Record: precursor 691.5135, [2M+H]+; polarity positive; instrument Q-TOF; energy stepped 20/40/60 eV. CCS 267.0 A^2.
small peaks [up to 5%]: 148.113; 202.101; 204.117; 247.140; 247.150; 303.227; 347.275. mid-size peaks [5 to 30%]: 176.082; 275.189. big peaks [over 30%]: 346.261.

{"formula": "C19H31N5O", "fragments": "346.261 C19H32N5O+, 275.189 C15H23N4O+, 176.082 C9H10N3O+", "rdbe": "7", "smiles": "CCN1CCN(c2cc(CNC(=O)NC3CCCC3C)ccn2)CC1"}
